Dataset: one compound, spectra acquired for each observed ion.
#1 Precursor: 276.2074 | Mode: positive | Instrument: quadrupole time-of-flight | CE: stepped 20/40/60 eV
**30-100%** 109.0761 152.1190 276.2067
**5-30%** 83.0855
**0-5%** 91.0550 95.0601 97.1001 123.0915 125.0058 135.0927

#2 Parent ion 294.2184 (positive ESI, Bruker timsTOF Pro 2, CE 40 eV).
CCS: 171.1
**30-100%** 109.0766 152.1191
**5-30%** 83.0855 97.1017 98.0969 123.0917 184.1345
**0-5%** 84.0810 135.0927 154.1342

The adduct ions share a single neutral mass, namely 293.2107 from 276.2074 as [M+H-H2O]+; 293.2111 from 294.2184 as [M+H]+.
Question: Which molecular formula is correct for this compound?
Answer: C16H27N3O2
Question: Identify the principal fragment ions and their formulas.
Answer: from the [M+H]+ precursor, 184.1345 C10H18NO2+, 152.1191 C8H14N3+, 109.0766 C6H9N2+, 98.0969 C6H12N+, 97.1017 C7H13+
Question: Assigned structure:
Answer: Cn1ncc2c1CCCN(C(=O)CC(O)CC(C)(C)C)C2
